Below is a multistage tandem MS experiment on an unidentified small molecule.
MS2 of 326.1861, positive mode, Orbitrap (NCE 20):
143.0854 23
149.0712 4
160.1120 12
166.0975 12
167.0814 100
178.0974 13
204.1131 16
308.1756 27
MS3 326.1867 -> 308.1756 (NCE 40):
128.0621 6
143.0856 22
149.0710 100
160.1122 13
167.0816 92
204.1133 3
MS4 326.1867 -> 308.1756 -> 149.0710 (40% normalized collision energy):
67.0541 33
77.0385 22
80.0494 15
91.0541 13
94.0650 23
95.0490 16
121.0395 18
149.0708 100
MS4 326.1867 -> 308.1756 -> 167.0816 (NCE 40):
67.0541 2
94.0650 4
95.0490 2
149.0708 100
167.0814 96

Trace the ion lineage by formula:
C19H24N3O2+ -(H2O)-> C19H22N3O+ -(C11H13N)-> C8H9N2O+
{"adduct": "[M+H]+", "formula": "C19H23N3O2", "smiles": "O=C(NCC1(C(O)c2ccccc2)CC1)c1n[nH]c2c1CCCC2"}
